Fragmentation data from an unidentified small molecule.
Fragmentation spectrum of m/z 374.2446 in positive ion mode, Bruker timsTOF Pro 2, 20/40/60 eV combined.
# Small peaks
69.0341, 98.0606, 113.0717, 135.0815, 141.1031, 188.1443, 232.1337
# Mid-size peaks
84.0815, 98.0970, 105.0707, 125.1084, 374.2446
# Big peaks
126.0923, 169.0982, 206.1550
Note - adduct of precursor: [M+H]+
Exact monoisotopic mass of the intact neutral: 373.2365
PRECURSOR_FORMULA: C21H32N3O3+
Peak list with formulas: 206.1550 C13H20NO+, 169.0982 C8H13N2O2+, 126.0923 C7H12NO+
Note: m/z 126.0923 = C7H12NO+
Precursor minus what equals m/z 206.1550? C8H12N2O2
Diagnostic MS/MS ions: 84.0815 = tetrahydropyridinium (piperidine type)
What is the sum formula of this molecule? C21H31N3O3
From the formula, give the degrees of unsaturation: 8
Functional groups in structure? lactam; urea; benzene ring; piperidine
Compound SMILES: N1(CC(C)NC(=O)N2CCC(Oc3c(C)cccc3C)CC2)CCCC1=O
